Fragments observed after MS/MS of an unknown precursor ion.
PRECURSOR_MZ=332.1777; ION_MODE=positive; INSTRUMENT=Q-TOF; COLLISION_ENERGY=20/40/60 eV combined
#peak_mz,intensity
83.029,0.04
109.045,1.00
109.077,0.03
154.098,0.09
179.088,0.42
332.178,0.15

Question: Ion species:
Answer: [M+H]+
Question: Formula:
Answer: C18H22FN3O2
Question: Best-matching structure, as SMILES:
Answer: c1cc(F)ccc1C(NC(=O)Cn1nc(C)cc1C)C1CCCO1
Question: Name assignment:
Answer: 2-(3,5-dimethyl-1H-pyrazol-1-yl)-N-[(4-fluorophenyl)(oxolan-2-yl)methyl]acetamide
